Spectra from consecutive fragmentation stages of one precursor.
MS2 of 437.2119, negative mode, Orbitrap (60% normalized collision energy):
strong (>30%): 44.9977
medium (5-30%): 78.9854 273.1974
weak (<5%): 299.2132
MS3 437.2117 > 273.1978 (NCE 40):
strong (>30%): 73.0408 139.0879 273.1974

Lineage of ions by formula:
C22H33N2O5S- -(C5H8O4S)-> C17H25N2O-
1. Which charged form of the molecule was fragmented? [M+HCOO]-
2. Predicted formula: C21H32N2O3S
3. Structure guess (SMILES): CC(C)(C)c1ccc(C2(NC(=O)CN3CCS(=O)(=O)CC3)CCCC2)cc1
4. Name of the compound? N-[1-(4-tert-butylphenyl)cyclopentyl]-2-(1,1-dioxo-1lambda6-thiomorpholin-4-yl)acetamide
